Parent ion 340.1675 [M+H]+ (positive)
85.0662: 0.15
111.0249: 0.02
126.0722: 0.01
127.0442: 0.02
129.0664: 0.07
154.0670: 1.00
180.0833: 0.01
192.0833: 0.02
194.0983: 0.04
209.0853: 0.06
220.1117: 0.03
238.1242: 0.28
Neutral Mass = 339.1594
Candidate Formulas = C17H18FN7 (-1.6 ppm), C19H21F4N (-2.3 ppm), C16H22FN3O4 (+2.3 ppm), C14H27F2N3S2 (-3.6 ppm); 45 CHNOPSFCl formulas within 10 ppm
Formula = C16H22FN3O4
Rdbe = 7
Groups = amide; imide; aniline nitrogen; urea; benzene ring; aryl fluoride
Name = 1-[2-({5-fluoro-2-[(oxolan-2-yl)methoxy]phenyl}amino)propanoyl]-3-methylurea
Smiles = Fc1ccc(OCC2CCCO2)c(NC(C)C(=O)NC(=O)NC)c1
Instrument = Bruker timsTOF Pro 2
Collision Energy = 40 eV
Ccs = 177.5
